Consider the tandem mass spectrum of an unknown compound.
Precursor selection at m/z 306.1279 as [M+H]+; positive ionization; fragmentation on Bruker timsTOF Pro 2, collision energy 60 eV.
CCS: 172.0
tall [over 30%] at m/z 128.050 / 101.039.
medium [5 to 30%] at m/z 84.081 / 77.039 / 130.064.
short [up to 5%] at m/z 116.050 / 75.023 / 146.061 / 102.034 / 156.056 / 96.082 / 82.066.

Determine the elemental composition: C15H19N3O2S
Inferred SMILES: NCC1CCCCN1S(=O)(=O)c1cccc2cnccc12
What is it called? 1-[1-(isoquinoline-5-sulfonyl)piperidin-2-yl]methanamine
